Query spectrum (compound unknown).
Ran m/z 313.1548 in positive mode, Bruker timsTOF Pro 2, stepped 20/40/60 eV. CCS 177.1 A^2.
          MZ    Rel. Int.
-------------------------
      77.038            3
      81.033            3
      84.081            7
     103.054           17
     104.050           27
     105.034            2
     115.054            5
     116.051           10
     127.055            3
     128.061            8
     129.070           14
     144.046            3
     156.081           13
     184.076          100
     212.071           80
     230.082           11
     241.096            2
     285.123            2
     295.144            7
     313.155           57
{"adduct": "[M+H]+", "diagnostic_ions": "84.081 = tetrahydropyridinium (piperidine type); 77.038 = phenyl", "formula": "C18H20N2O3", "rdbe": "10", "smiles": "c1(-c2nc(C(=O)N3CCC(O)CC3)c(C3CC3)o2)ccccc1"}
